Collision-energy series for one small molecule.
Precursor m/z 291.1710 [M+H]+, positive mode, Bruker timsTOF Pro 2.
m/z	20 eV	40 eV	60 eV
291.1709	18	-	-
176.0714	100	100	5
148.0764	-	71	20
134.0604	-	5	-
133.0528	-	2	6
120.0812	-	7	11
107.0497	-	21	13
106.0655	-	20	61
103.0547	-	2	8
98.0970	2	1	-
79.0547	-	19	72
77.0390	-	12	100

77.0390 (C6H5+) becomes the base peak at high energy, while 176.0714 (C10H10NO2+) holds that role at low energy.
{"fragments": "176.0714 C10H10NO2+, 148.0764 C9H10NO+, 120.0812 C8H10N+, 107.0497 C7H7O+, 106.0655 C7H8N+, 79.0547 C6H7+, 77.0390 C6H5+", "formula": "C16H22N2O3", "smiles": "CC(=O)Nc1cc(C(=O)N2CC(C)OC(C)C2)ccc1C", "name": "N-[5-(2,6-dimethylmorpholine-4-carbonyl)-2-methylphenyl]acetamide"}
